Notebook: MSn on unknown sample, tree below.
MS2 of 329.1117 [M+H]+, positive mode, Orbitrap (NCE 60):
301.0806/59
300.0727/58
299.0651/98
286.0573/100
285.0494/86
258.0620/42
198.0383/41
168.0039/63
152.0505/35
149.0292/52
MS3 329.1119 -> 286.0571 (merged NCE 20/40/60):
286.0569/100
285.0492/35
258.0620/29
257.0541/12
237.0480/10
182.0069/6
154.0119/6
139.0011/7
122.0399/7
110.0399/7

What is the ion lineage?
C18H18FN2OS+ -(C3H7)-> C15H11FN2OS+
formula	C18H17FN2OS
smiles	CCn1c(-c2ccc(OC)c(F)c2)csc1=Nc1ccccc1
